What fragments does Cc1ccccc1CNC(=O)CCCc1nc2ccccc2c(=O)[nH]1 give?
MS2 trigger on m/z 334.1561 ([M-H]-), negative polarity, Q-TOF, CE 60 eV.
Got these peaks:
HIGH [>30%]: [159.0560; 171.0564]
MID [5-30%]: [141.0457]
LOW [<5%]: [117.0450; 169.0402]
Ion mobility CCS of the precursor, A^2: 183.1
